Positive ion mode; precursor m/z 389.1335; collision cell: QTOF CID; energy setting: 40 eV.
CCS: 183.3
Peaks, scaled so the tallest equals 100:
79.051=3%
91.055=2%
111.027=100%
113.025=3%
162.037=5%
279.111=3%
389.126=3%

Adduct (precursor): [M+Na]+. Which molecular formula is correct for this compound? C18H26N2O2S2. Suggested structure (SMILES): C(CN(Cc1ccc(C)s1)S(=O)(=O)N(C)C(C)C)c1ccccc1.
